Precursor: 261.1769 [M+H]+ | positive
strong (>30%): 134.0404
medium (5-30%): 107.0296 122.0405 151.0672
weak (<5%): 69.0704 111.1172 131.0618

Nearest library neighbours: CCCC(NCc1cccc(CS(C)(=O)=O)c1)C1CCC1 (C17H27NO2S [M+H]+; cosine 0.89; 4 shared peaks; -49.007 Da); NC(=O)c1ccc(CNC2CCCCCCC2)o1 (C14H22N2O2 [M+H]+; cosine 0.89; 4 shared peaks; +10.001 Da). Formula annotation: C16H21FN2. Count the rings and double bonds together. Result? 7. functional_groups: secondary amine; nitrile; benzene ring; aryl fluoride; long alkyl chain. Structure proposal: N#Cc1ccc(F)c(CNC2CCCCCCC2)c1. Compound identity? 3-[(cyclooctylamino)methyl]-4-fluorobenzonitrile. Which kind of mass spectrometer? Bruker timsTOF Pro 2. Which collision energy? 40 eV. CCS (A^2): 168.2.
